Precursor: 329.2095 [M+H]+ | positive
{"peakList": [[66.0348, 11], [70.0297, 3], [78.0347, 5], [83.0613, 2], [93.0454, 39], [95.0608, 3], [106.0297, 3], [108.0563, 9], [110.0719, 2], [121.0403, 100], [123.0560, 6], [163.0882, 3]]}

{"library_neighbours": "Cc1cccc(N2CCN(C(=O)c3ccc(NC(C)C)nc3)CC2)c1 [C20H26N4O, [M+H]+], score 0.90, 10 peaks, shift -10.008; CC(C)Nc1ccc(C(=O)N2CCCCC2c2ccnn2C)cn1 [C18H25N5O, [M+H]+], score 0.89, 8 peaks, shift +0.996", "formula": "C17H24N6O", "fragments": "123.0560 C6H7N2O+, 121.0403 C6H5N2O+, 108.0563 C5H6N3+, 106.0297 C6H4NO+, 95.0608 C5H7N2+, 93.0454 C5H5N2+, 78.0347 C5H4N+, 66.0348 C4H4N+", "smiles": "CC(C)Nc1ccc(C(=O)N2CCN(c3cnn(C)c3)CC2)cn1", "name": "5-[4-(1-methyl-1H-pyrazol-4-yl)piperazine-1-carbonyl]-N-(propan-2-yl)pyridin-2-amine", "instrument": "Bruker timsTOF Pro 2", "collision_energy": "60 eV", "ccs": "193.4"}
